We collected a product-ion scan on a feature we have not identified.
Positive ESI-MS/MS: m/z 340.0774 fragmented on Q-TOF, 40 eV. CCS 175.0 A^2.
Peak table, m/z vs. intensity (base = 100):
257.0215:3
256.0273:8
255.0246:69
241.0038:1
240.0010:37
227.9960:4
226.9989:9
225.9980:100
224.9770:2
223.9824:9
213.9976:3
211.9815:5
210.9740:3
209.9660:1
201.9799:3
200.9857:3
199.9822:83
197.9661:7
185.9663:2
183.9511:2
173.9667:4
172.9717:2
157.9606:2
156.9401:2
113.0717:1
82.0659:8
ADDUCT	[M+H]+
FORMULA	C13H18BrN5O
SMILES	O=C(CN1CCN(c2ncc(Br)cn2)CC1)NC1CC1
